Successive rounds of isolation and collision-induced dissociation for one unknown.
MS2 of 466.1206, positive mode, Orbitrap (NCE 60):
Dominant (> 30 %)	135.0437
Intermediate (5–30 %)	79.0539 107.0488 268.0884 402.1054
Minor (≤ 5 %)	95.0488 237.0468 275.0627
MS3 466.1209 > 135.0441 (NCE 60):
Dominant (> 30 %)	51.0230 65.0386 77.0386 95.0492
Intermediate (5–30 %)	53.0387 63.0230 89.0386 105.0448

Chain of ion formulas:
C29H21ClNO3+ -(C21H14ClNO)-> C8H7O2+
Precursor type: [M+H]+. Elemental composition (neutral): C29H20ClNO3. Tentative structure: O=C(O)c1cccc(CN2C(=O)C(=C(c3ccccc3)c3ccc(Cl)cc3)c3ccccc32)c1.
